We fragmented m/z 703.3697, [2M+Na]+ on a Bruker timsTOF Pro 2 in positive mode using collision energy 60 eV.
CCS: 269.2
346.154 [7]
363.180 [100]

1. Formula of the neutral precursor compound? C19H24N4O2
2. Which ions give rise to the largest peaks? 363.180 C19H24N4NaO2+, 346.154 C19H21N3NaO2+
